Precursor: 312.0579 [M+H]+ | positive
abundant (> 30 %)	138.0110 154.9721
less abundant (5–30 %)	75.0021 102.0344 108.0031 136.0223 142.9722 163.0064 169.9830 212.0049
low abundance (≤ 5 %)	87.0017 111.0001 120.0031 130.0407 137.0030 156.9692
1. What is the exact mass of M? 311.0495
2. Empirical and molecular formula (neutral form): C13H14ClN3O2S
3. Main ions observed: 212.0049 C8H7ClN3S+; 111.0001 C6H4Cl+
4. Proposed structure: c1(-c2nc(NC(=O)COC(C)C)ns2)ccccc1Cl
5. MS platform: Bruker timsTOF Pro 2
6. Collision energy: 60 eV
7. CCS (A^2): 167.0
